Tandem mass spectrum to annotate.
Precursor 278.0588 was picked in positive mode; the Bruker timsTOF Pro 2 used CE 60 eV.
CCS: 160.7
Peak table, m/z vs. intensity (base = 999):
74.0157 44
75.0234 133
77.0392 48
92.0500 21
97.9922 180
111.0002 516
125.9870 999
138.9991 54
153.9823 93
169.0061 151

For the [M+H]+ case the neutral comes to 278.0588 - 1.0073 = 277.0515 Da.
formula_candidates=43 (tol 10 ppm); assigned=C14H12ClNO3; error=+3.4 ppm; rdbe=9
Top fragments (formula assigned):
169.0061 C8H6ClO2+, loss of C6H7NO
153.9823 C7H3ClO2+, loss of C7H10NO
125.9870 C6H3ClO+, loss of C8H10NO2
111.0002 C6H4Cl+, loss of C8H9NO3
97.9922 C5H3Cl+, loss of C9H10NO3
77.0392 C6H5+, loss of C8H8ClNO3; phenyl
75.0234 C6H3+, loss of C8H10ClNO3
Parts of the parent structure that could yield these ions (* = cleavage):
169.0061 *C(=O)c1ccc(Cl)cc1OC
125.9870 *Oc1cc(Cl)ccc1*
111.0002 *c1ccc(Cl)cc1*
Matched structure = (pyridin-2-yl)methyl 4-chloro-2-methoxybenzoate, C14H12ClNO3, COc1cc(Cl)ccc1C(=O)OCc1ccccn1
